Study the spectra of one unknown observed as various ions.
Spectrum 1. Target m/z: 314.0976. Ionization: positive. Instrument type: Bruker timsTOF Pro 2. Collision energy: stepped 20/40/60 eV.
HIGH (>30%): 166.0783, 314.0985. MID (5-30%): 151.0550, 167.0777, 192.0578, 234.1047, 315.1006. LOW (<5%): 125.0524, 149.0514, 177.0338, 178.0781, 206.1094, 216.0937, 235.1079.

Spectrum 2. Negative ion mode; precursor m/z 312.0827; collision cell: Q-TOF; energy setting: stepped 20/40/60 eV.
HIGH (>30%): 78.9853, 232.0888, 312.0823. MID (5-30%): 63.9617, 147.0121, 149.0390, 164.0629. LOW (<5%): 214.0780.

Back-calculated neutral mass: 313.0903 from 314.0976 as [M+H]+; 313.0900 from 312.0827 as [M-H]-.
- So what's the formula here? C13H16FN3O3S
- Major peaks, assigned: from the [M-H]- precursor, 232.0888 C12H11FN3O-; 164.0629 C8H7FN3-; 147.0121 C5H7O3S-; 78.9853 CH3O2S-; 63.9617 O2S-
- Tentative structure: CC(CS(C)(=O)=O)C(=O)Nc1nc2cc(F)ccc2n1C
